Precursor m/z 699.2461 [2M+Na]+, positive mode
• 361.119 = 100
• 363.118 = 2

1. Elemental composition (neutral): C16H22N2O4S
2. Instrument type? Bruker timsTOF Pro 2
3. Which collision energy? 40 eV
4. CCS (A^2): 292.0
